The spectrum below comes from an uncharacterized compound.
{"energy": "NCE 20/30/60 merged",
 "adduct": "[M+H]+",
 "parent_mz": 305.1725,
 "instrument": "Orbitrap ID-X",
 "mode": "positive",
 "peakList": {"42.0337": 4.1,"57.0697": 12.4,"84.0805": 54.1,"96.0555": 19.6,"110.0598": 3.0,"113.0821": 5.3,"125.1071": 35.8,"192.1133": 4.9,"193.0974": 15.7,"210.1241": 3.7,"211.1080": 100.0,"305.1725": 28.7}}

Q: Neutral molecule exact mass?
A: 304.1648
Q: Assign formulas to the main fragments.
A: 193.0974 C10H13N2O2+; 125.1071 C7H13N2+; 113.0821 C4H9N4+; 96.0555 C4H6N3+; 57.0697 C4H9+
Q: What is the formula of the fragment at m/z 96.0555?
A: C4H6N3+
Q: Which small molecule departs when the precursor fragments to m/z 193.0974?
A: C4H8N4
Q: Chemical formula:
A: C14H20N6O2
Q: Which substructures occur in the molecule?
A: amide, pyrimidine
Q: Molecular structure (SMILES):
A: Cc1nc(C(C)(C)C)[nH]c(=O)c1C(=O)NC(C)c1ncn[nH]1
